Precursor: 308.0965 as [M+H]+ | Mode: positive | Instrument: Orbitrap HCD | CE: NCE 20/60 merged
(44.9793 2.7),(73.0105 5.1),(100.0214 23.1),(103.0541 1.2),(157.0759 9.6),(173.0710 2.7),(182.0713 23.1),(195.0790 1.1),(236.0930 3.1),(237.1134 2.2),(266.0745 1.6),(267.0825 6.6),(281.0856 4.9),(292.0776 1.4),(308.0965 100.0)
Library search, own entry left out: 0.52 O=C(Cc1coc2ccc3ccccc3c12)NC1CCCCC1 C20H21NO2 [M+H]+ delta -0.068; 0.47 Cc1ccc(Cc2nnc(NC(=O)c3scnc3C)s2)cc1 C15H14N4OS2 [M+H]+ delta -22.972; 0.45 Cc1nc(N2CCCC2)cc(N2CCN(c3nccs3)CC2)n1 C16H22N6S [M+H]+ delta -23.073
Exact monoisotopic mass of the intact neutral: 307.0892
Formulas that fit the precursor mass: C16H13N5S (+0.2 ppm), C11H16F2N3O3P (-1.7 ppm), C9H19F2NO6S (-2.9 ppm), C7H13F4N5O4 (-3.7 ppm); 22 CHNOPSFCl formulas within 5 ppm
Molecular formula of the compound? C16H13N5S
Compound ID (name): 3-(4-methyl-1,3-thiazol-2-yl)-7-phenylpyrazolo[1,5-a]pyrimidin-2-amine
Please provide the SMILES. Cc1csc(-c2c(N)nn3c(-c4ccccc4)ccnc23)n1
